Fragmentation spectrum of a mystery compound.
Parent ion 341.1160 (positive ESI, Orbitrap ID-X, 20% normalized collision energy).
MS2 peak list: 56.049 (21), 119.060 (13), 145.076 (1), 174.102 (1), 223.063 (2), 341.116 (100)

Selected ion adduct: [M+H]+. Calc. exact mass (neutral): 340.1091. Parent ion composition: C18H18ClN4O+. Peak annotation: 119.060 C7H7N2+; 56.049 C3H6N+. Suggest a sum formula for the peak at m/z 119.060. C7H7N2+. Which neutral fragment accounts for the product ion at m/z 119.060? C11H11ClN2O. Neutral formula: C18H17ClN4O. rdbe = 12. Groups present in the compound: urea, benzene ring, imidazole, aryl chloride. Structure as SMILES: c1(CNC(=O)N2CC(n3cnc4ccccc43)C2)ccc(Cl)cc1.
